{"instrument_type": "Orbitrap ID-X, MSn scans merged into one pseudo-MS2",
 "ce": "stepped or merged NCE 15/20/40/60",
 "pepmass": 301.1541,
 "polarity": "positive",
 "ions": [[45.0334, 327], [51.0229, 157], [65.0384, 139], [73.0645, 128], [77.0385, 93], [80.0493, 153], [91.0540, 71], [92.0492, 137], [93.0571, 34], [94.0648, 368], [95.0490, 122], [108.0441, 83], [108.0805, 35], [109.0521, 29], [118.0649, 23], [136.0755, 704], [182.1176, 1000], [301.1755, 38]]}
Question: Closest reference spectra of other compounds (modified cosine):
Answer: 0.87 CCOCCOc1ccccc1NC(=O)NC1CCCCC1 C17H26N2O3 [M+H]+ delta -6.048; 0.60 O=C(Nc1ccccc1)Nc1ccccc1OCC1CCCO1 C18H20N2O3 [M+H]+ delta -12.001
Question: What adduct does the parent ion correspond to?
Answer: [M+H]+
Question: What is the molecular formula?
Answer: C17H20N2O3
Question: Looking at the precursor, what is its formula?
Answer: C17H21N2O3+
Question: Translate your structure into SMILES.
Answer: CCOCCOc1ccccc1NC(=O)Nc1ccccc1
Question: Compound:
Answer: N-[2-(2-ethoxyethoxy)phenyl]-N'-phenylurea
